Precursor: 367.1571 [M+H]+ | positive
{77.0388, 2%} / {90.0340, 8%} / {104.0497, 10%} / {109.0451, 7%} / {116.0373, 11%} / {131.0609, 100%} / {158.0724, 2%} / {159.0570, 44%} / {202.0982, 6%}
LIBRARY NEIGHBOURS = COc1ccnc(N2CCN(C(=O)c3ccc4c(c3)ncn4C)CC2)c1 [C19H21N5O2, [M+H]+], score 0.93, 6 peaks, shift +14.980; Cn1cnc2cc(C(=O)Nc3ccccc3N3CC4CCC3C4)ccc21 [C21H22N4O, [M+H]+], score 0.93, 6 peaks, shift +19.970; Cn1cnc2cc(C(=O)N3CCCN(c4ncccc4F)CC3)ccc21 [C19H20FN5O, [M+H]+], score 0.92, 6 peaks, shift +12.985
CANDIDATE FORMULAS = C20H19FN4O2 (+1.7 ppm), C15H20ClFN8 (+4.0 ppm), C14H27ClF4N2S (-5.8 ppm), C20H24F2O2S (+9.1 ppm); 88 CHNOPSFCl formulas within 10 ppm
FORMULA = C20H19FN4O2
PRECURSOR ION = C20H20FN4O2+
DIAGNOSTIC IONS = 109.0451 = fluorobenzyl, 77.0388 = phenyl
GROUPS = amide; lactam; benzene ring; imidazole; aryl fluoride
SMILES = Cn1cnc2cc(C(=O)NC3CCN(Cc4ccc(F)cc4)C3=O)ccc21
NAME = N-{1-[(4-fluorophenyl)methyl]-2-oxopyrrolidin-3-yl}-1-methyl-1H-1,3-benzodiazole-5-carboxamide
INSTRUMENT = Bruker timsTOF Pro 2
COLLISION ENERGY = 60 eV
CCS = 192.6
